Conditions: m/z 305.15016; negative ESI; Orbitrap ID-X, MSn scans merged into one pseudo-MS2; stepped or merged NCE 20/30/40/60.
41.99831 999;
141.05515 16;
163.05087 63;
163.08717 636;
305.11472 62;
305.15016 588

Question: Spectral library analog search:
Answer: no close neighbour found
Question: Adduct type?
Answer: [M-H]-
Question: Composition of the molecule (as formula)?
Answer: C16H22N2O4
Question: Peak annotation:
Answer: 163.08717 C9H11N2O-, 163.05087 C8H7N2O2-, 41.99831 CNO-
Question: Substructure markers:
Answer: 41.99831 = cyanate
Question: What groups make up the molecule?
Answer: carboxylic acid, amide, pyridine
Question: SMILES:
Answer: C(C(=O)O)C1(NC(=O)c2ccc(C(C)C)cn2)CCOCC1
